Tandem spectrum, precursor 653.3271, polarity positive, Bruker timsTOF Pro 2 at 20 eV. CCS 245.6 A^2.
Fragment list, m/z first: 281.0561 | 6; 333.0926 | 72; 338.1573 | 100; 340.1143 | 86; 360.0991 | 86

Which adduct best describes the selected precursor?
[2M+Na]+
Monoisotopic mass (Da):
315.1695
So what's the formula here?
C16H21N5O2
